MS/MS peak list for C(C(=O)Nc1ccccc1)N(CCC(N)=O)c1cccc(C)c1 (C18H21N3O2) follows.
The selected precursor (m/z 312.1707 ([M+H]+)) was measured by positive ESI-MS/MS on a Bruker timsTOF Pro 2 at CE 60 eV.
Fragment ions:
106.066 100 C7H8N+
120.081 70 C8H10N+
77.039 20 C6H5+
91.055 19 C7H7+
79.055 12 C6H7+
93.070 6 C7H9+
118.065 4 C8H8N+
CCS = 176.2
